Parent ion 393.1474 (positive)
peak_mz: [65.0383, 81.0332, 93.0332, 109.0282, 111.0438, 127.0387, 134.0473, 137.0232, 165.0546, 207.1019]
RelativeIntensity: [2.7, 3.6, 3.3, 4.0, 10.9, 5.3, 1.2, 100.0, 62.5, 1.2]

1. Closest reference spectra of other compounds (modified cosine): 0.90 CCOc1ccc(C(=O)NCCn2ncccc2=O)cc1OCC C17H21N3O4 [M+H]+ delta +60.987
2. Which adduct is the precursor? [M+H]+
3. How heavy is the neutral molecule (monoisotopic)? 392.1406
4. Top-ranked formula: C19H24N2O5S
5. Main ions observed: 165.0546 C9H9O3+
6. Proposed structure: N(C(=O)c1ccc(OCCC)c(OCC)c1)c1cccc(NS(C)(=O)=O)c1
7. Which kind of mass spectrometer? Orbitrap ID-X
8. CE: NCE 60%
